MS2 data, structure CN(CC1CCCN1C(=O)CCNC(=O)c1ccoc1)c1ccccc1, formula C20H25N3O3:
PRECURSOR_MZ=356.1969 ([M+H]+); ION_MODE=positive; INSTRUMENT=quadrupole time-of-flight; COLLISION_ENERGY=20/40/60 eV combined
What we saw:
m/z	intensidade	atribuição
356.198	36	C20H26N3O3+
249.124	13	C13H17N2O3+
245.165	3	C15H21N2O+
138.092	100	C8H12NO+
95.013	7	C5H3O2+
84.081	22	C5H10N+
